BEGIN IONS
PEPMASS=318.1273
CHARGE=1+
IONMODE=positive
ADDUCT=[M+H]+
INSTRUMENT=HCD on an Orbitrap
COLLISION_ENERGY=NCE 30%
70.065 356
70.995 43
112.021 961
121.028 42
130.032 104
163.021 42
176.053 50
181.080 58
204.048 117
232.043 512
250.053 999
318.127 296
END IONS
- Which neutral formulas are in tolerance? C14H13F2N7 (-0.1 ppm), C16H19N3O2S (+0.7 ppm), C11H19F4N3OS (+4.8 ppm), C21H16FNO (-4.9 ppm); 24 CHNOPSFCl formulas within 5 ppm
- What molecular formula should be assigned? C16H19N3O2S
- Give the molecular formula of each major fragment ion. 232.043 C12H10NO2S+, 112.021 C5H6NS+, 70.065 C4H8N+
- Is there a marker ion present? 70.065 = pyrrolinium (proline/pyrrolidine immonium)
- Structure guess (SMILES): Cc1nc(COc2cccc(C(=O)NC3CCNC3)c2)cs1
